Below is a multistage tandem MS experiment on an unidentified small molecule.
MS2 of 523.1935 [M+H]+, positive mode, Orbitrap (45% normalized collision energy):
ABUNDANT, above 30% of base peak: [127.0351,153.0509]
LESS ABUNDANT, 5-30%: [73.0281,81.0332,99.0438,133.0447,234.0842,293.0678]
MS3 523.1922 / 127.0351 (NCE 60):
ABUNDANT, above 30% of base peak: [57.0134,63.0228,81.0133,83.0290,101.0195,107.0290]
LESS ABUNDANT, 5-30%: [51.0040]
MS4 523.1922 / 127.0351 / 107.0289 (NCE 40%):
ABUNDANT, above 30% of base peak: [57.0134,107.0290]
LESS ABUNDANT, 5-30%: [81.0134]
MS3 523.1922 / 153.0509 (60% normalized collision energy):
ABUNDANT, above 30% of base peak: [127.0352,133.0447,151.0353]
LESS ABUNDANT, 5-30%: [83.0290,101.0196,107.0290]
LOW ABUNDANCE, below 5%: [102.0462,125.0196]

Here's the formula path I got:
C23H29F2N6O4S+, minus C16H24N6O4S gives C7H5F2+, minus FH gives C7H4F+
C23H29F2N6O4S+, minus C14H22N6O4S gives C9H7F2+
- Identify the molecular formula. C23H28F2N6O4S
- Predicted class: Triazolopyrimidines
- Canonical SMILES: CCCSc1nc(NC2CC2c2ccc(F)c(F)c2)c2nnn(C3CC(OCCO)C(O)C3O)c2n1
- Give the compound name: Ticagrelor
